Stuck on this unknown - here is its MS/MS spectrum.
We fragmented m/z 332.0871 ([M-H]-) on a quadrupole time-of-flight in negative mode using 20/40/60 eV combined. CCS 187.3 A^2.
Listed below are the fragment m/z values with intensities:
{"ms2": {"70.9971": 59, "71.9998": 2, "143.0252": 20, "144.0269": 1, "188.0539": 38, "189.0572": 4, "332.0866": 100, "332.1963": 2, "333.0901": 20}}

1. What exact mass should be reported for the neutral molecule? 333.0936
2. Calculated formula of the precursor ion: C19H14N3OS-
3. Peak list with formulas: 188.0539 C11H10NS-, 143.0252 C8H3N2O-
4. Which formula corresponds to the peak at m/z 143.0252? C8H3N2O-
5. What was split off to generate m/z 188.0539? C8H4N2O
6. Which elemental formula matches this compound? C19H15N3OS
7. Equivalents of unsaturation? 14
8. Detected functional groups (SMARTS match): amide, nitrile, benzene ring, thiazole
9. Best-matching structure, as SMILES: c1(Cc2nc(C)c(C(=O)Nc3cccc(C#N)c3)s2)ccccc1
